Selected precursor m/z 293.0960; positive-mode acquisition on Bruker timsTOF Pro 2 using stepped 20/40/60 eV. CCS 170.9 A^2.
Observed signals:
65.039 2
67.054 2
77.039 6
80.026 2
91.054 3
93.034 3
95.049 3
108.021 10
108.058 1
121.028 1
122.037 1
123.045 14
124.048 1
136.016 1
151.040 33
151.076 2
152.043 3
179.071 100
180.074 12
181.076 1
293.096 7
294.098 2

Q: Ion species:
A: [M+H]+
Q: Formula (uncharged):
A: C14H16N2O3S
Q: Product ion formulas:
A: 179.071 C10H11O3+, 151.040 C8H7O3+, 123.045 C7H7O2+
Q: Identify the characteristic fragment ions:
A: 77.039 = phenyl
Q: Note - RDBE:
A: 8
Q: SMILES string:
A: CCOc1cc(C(=O)Nc2nc(C)cs2)ccc1OC
